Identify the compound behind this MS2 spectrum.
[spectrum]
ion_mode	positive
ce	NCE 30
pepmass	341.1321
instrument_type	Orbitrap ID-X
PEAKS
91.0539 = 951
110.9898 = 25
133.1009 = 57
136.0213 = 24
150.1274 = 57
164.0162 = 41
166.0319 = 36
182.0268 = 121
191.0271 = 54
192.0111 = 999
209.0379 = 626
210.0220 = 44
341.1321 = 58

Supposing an [M+H]+ ion, M works out to 341.1321 - 1.0073 = 340.1248 Da.
Elemental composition C19H20N2O2S (+0.8 ppm, RDBE 11), picked from 33 formulas within 5 ppm.
Assigned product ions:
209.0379 C9H9N2O2S+, loss of C10H12
192.0111 C9H6NO2S+, loss of C10H15N
150.1274 C10H16N+, loss of C9H5NO2S
133.1009 C10H13+, loss of C9H8N2O2S
91.0539 C7H7+, loss of C12H14N2O2S; benzyl/tropylium
Substructure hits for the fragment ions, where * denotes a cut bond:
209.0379 *NC(=O)Cc1cc(-c2cccs2)on1
192.0111 *C(=O)Cc1cc(-c2cccs2)on1
150.1274 *NC(C)CCc1ccccc1
133.1009 *C(C)CCc1ccccc1
The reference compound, CC(CCc1ccccc1)NC(=O)Cc1cc(-c2cccs2)on1, has the formula C19H20N2O2S.
